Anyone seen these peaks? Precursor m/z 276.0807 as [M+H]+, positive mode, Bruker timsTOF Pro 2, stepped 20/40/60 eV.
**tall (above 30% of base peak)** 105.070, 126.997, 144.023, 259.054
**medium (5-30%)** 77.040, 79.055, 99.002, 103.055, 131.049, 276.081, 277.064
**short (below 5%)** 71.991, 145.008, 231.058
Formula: C13H13N3O2S
Fragments: 259.054 C13H11N2O2S+; 144.023 C4H6N3OS+; 126.997 C4H3N2OS+; 105.070 C8H9+; 103.055 C8H7+
Diagnostic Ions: 77.040 = phenyl
Smiles: Cc1ccccc1CC(=O)Nc1nc(C(N)=O)cs1
